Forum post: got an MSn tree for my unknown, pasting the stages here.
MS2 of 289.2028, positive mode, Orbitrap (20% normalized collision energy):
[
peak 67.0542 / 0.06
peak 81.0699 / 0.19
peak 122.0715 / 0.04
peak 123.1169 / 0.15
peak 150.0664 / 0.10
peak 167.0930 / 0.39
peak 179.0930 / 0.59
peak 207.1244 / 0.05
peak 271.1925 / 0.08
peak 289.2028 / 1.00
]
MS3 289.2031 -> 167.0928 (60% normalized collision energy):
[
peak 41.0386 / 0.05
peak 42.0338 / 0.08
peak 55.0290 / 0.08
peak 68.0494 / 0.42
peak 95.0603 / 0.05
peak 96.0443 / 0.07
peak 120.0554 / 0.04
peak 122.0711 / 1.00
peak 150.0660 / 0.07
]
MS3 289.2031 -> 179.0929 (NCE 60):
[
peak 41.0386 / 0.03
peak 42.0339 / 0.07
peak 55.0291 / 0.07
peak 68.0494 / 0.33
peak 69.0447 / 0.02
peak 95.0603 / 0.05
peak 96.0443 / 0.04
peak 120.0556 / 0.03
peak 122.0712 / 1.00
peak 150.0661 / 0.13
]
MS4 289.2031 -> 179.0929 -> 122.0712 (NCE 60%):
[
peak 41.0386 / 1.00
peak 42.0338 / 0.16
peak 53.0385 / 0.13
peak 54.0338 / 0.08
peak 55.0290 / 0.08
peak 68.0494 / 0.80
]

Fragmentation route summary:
C16H25N4O+ -(C9H14)-> C7H11N4O+
C16H25N4O+ -(C8H14)-> C8H11N4O+ -(C2H3NO)-> C6H8N3+
Adduct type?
[M+H]+
Formula:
C16H24N4O
Structural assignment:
O=C(NC1CC1C1CCCCC1)C1CCCn2ncnc21
